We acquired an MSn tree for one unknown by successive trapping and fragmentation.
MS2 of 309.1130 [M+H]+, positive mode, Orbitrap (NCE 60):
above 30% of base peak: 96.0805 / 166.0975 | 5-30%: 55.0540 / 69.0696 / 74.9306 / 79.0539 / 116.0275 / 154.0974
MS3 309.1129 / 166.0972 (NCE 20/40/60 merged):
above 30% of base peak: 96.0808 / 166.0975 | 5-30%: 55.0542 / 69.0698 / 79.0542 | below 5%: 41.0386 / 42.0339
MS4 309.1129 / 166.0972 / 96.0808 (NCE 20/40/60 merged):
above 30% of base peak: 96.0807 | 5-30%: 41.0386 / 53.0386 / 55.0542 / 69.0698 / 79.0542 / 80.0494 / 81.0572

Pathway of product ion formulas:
C12H17N6O2S+, minus C4H5N3OS gives C8H12N3O+
Formula: C12H16N6O2S
Smiles: Cc1nnc(NC(=O)Cn2nc3n(c2=O)CCCCC3)s1
